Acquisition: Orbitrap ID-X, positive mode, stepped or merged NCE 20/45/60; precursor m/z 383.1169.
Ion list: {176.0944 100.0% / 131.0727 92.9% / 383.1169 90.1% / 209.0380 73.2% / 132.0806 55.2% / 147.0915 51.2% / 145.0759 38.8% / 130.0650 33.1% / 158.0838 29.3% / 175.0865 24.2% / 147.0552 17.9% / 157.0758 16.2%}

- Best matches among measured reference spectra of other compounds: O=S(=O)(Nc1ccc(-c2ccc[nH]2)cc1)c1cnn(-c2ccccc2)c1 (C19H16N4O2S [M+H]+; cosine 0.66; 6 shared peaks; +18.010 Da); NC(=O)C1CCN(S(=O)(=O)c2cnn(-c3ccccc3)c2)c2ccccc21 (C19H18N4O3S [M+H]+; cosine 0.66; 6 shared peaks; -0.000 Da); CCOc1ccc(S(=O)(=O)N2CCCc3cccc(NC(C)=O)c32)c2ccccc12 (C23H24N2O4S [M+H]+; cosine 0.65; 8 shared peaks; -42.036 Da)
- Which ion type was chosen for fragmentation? [M+H]+
- Possible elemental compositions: C11H22N6O5S2 (+0.8 ppm), C19H18N4O3S (-0.9 ppm), C12H24F2O9S (-3.4 ppm); 70 CHNOPSFCl formulas within 5 ppm
- Deduce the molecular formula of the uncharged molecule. C19H18N4O3S
- Looking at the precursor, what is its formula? C19H19N4O3S+
- What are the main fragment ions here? 209.0380 C9H9N2O2S+; 176.0944 C10H12N2O+; 147.0915 C9H11N2+; 132.0806 C9H10N+; 131.0727 C9H9N+
- Compound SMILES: O=C1CCCc2cc(NS(=O)(=O)c3cnn(-c4ccccc4)c3)ccc2N1
